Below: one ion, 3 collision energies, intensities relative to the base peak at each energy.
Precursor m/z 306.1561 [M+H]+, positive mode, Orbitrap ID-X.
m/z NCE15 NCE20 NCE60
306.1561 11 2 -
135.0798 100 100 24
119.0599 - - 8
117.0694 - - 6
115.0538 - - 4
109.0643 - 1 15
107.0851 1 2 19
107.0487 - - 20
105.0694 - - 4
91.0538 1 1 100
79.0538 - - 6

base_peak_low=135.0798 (C9H11O+); base_peak_high=91.0538 (C7H7+)
Question: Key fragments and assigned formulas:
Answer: 135.0798 C9H11O+; 109.0643 C7H9O+; 107.0851 C8H11+; 107.0487 C7H7O+; 91.0538 C7H7+
Question: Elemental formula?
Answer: C14H19N5O3
Question: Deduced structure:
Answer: CCOc1ccccc1CNCCNC(=O)c1nonc1N
